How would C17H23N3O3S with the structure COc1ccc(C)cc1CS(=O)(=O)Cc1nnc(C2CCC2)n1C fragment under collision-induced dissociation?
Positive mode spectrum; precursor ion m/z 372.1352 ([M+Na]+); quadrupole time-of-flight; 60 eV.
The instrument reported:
m/z;Int.;ion
77.0385;22;C6H5+
79.0546;22;C6H7+
83.0288;3;
103.0539;24;C8H7+
103.0606;3;
105.0700;100;C8H9+
106.0783;3;C8H10+
109.0447;97;
119.0586;4;
133.0459;3;
135.0822;9;
163.0720;3;
173.0560;10;
173.0611;9;
201.0542;13;
201.0644;9;
Collision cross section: 190.0
